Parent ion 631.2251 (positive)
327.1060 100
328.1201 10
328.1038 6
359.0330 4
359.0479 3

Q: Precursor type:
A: [2M+Na]+
Q: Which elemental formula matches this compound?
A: C14H16N4O4
Q: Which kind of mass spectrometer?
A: Bruker timsTOF Pro 2
Q: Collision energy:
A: 20 eV
Q: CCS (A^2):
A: 235.9
